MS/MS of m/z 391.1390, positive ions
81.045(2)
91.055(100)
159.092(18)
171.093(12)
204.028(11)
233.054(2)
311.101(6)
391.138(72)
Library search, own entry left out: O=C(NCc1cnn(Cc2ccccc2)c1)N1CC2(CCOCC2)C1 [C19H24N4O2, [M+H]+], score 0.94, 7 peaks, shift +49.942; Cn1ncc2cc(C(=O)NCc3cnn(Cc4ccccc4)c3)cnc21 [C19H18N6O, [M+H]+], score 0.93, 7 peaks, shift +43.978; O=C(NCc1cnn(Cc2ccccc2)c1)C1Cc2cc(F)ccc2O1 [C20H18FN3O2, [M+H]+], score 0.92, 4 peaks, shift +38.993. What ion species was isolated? [M+H]+. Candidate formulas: C20H21F2N2O2P (+2.2 ppm), C19H17F3N4O2 (+3.5 ppm), C15H22F4O7 (+4.0 ppm); 145 CHNOPSFCl formulas within 10 ppm. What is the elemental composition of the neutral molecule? C19H17F3N4O2. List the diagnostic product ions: 91.055 = benzyl/tropylium. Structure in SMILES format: c1ccccc1Cn1cc(CNC(=O)c2cccnc2OCC(F)(F)F)cn1. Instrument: Bruker timsTOF Pro 2. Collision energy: 20/40/60 eV combined. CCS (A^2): 190.8.
